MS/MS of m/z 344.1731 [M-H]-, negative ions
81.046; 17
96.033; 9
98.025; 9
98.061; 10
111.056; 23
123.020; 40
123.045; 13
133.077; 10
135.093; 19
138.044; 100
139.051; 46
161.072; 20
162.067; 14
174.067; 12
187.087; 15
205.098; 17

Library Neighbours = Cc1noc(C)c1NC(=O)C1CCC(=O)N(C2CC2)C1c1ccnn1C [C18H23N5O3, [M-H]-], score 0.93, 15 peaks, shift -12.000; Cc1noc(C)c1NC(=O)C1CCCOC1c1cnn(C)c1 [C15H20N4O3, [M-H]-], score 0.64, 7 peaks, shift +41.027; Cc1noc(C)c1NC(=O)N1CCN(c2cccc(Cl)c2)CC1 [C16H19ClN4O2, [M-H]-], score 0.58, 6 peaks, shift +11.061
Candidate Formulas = C17H23N5O3 (+0.8 ppm), C14H24FN5O4 (-2.5 ppm), C10H28N5O6P (+7.7 ppm), C15H22F3N5O (+7.9 ppm); 37 CHNOPSFCl formulas within 10 ppm
Formula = C17H23N5O3
Smiles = CCN1C(=O)CCC(C(=O)Nc2c(C)noc2C)C1c1ccnn1C
Instrument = Bruker timsTOF Pro 2
Collision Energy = 40 eV
Ccs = 181.4
